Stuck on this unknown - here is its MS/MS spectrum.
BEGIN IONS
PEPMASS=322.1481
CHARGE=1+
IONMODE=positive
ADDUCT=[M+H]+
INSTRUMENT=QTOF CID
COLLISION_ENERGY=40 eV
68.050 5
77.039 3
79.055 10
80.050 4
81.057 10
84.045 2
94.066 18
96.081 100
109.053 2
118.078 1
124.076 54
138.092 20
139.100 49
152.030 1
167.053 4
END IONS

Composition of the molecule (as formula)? C17H23NO3S
Top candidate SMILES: CC(C)c1ccc(S(=O)(=O)Cc2ncc(C(C)(C)C)o2)cc1
